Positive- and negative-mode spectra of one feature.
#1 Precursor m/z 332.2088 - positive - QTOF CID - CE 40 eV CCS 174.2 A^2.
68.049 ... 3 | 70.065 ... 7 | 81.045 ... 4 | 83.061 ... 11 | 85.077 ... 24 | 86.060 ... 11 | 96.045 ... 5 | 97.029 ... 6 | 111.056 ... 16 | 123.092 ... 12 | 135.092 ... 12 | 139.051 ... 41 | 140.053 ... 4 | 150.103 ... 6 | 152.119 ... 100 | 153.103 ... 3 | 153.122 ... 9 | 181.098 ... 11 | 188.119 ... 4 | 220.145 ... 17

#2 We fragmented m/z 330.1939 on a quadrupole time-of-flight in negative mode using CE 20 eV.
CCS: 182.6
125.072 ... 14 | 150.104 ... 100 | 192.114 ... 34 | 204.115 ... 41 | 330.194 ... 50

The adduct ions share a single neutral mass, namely 331.2015 from 332.2088 as [M+H]+; 331.2012 from 330.1939 as [M-H]-.
- Elemental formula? C17H25N5O2
- Major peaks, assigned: from the [M+H]+ precursor, 220.145 C12H18N3O+, 152.119 C8H14N3+, 139.051 C6H7N2O2+, 111.056 C5H7N2O+, 85.077 C4H9N2+
- Structure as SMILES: CCCc1noc(CCCC(=O)N2CCCC(c3ccn[nH]3)C2)n1
